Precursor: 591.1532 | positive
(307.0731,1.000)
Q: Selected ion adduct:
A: [2M+Na]+
Q: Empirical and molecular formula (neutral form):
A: C12H16N2O4S
Q: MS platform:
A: Bruker timsTOF Pro 2
Q: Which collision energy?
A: stepped 20/40/60 eV
Q: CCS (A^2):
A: 223.8
